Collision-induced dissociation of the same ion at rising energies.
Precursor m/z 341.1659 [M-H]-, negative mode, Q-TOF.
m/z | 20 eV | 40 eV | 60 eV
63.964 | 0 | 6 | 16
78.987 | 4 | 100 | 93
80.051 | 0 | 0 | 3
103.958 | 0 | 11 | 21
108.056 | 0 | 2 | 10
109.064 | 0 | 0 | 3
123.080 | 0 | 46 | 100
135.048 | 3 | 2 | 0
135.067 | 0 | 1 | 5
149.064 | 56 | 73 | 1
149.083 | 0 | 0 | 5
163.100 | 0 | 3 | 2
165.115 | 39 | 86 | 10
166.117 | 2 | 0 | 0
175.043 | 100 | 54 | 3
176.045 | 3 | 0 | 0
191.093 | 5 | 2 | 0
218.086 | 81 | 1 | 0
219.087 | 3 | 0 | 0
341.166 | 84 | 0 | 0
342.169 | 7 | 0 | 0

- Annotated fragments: 218.086 C9H16NO3S-; 175.043 C7H11O3S-; 165.115 C8H13N4-; 149.064 C6H13O2S-; 108.056 C5H6N3-; 103.958 C2O3S-; 78.987 CH3O2S-; 63.964 O2S-
- Based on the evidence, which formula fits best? C15H26N4O3S
- Any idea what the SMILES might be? CC(C)CCS(=O)(=O)CC(=O)N1CCn2c(nnc2C(C)C)C1
